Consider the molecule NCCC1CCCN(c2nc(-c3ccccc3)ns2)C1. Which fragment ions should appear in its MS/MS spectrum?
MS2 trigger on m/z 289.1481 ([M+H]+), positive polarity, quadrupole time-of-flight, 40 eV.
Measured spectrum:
| m/z | intensity | ion |
| ----- | ----- | ----- |
| 82.065 | 0.080 | C5H8N+ |
| 83.086 | 0.079 | C6H11+ |
| 84.081 | 0.104 | C5H10N+ |
| 104.050 | 0.289 |  |
| 110.097 | 0.259 | C7H12N+ |
| 112.112 | 1.000 | C7H14N+ |
| 136.022 | 0.396 |  |
| 137.107 | 0.174 |  |
| 142.069 | 0.350 |  |
| 163.032 | 0.158 | C8H7N2S+ |
| 169.080 | 0.111 |  |
| 178.043 | 0.146 | C8H8N3S+ |
| 190.044 | 0.145 | C9H8N3S+ |
| 204.060 | 0.193 | C10H10N3S+ |
| 244.090 | 0.081 | C13H14N3S+ |
| 272.122 | 0.299 | C15H18N3S+ |
